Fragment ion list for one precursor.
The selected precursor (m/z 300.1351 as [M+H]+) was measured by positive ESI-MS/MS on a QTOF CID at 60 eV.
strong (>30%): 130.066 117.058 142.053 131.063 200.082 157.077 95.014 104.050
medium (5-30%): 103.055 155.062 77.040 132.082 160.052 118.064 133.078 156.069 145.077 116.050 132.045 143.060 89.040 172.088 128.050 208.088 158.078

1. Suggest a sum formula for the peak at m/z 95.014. C5H3O2+
2. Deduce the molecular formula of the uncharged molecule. C16H17N3O3
3. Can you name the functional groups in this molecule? ester; amide; methoxy; benzene ring; pyrazole
4. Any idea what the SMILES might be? COC(=O)C1(C(=O)Nc2cc(C)n(-c3ccccc3)n2)CC1
